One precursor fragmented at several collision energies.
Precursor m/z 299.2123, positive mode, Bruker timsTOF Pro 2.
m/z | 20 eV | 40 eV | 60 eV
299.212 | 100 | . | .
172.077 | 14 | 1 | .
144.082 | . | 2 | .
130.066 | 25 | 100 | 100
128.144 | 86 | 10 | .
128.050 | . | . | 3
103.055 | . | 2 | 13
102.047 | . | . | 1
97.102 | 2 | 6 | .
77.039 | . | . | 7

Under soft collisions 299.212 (C19H27N2O+) leads; under hard collisions 130.066 (C9H8N+) leads.
Which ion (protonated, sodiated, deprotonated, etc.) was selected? [M+H]+. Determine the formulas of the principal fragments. 172.077 C11H10NO+, 130.066 C9H8N+, 128.144 C8H18N+. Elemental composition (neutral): C19H26N2O. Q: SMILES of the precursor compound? c1c(CCC(=O)N(C)CC2CCCCC2)ccc2[nH]ccc12.
